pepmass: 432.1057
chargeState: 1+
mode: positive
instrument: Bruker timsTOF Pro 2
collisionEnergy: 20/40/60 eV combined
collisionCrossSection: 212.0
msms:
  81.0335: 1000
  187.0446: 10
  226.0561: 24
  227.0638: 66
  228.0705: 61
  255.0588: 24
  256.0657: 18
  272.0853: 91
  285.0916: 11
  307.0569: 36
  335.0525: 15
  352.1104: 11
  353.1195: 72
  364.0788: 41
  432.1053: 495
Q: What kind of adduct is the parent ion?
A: [M+H]+
Q: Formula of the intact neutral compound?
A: C20H21N3O4S2
Q: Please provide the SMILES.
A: CS(=O)(=O)N1CCCc2cc(-c3csc(CC(=O)NCc4ccco4)n3)ccc21
Q: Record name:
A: N-[(furan-2-yl)methyl]-2-[4-(1-methanesulfonyl-1,2,3,4-tetrahydroquinolin-6-yl)-1,3-thiazol-2-yl]acetamide
